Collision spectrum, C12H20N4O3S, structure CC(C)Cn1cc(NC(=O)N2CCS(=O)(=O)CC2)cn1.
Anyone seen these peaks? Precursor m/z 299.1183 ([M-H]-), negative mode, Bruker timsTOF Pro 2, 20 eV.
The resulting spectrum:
134.0282 / 100 "C4H8NO2S-"
164.0814 / 13 "C8H10N3O-"
207.1260 / 8 "C10H15N4O-"
299.1167 / 5 "C12H19N4O3S-"
CCS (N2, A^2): 184.5
